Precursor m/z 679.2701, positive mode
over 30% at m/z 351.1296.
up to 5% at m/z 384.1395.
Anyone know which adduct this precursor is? [2M+Na]+. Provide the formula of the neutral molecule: C16H19F3N2O2. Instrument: Bruker timsTOF Pro 2. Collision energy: 40 eV. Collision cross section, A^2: 254.2.
